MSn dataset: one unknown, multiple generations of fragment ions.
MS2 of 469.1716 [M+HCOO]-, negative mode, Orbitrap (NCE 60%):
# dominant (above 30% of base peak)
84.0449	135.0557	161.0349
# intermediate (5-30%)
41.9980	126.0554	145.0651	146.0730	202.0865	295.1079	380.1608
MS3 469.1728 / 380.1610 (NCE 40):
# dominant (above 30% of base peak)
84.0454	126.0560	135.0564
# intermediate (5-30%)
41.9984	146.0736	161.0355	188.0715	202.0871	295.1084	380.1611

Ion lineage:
C23H25N4O7-, minus C2H3NO3 gives C21H22N3O4-
Give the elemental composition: C22H24N4O5
Enter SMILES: COc1ccc(C2C(C(=O)Nc3cccc(C(=O)NC(N)=O)c3)CCC(=O)N2C)cc1
